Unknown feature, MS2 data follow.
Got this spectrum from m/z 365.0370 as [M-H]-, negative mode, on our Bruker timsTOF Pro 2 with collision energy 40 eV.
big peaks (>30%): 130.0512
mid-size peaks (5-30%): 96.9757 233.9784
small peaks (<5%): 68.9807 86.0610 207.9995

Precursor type [M-H]-; M(neutral) = 365.0370 + 1.0073 = 366.0443 Da.
Mass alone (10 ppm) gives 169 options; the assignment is C16H15ClN2O4S, error +0.5 ppm, RDBE 10.
Fragment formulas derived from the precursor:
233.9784 C11H5ClNOS-, loss of C5H9NO3
207.9995 C10H7ClNS-, loss of C6H7NO4
130.0512 C5H8NO3-, loss of C11H6ClNOS
68.9807 C3HS-, loss of C13H13ClN2O4
It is 4-{2-[2-(2-chlorophenyl)-1,3-thiazol-4-yl]acetyl}morpholine-3-carboxylic acid, C16H15ClN2O4S; SMILES string O=C(Cc1csc(-c2ccccc2Cl)n1)N1CCOCC1C(=O)O.
